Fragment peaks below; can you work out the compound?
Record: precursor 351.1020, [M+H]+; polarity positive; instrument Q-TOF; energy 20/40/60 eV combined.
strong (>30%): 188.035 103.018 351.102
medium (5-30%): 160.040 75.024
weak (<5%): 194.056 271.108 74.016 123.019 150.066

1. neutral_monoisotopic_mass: 350.0936
2. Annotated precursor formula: C16H19N2O5S+
3. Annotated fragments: 188.035 C10H6NO3+, 160.040 C9H6NO2+, 103.018 C7H3O+, 75.024 C6H3+
4. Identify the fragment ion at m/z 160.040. C9H6NO2+
5. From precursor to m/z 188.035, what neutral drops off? C6H13NO2S
6. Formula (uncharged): C16H18N2O5S
7. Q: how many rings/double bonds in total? 9
8. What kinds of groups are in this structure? amide; imide; sulfone; benzene ring; piperidine
9. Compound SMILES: N1(C)C(=O)c2ccc(C(=O)N3CCCC(S(C)(=O)=O)C3)cc2C1=O
